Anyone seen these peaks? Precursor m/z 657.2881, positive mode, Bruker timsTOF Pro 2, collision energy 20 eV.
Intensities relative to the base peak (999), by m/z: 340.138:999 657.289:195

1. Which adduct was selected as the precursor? [2M+Na]+
2. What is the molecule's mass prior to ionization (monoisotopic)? 317.1488
3. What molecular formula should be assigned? C15H19N5O3
4. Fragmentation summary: 340.138 C15H19N5NaO3+
